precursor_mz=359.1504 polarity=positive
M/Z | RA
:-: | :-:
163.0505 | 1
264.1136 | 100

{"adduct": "[M+H]+", "formula": "C21H18N4O2", "precursor_ion": "C21H19N4O2+", "smiles": "Nc1ncccc1-c1cc(Cc2ccc(COc3ccccn3)cc2)no1", "instrument": "Orbitrap ID-X", "collision_energy": "NCE 20%"}
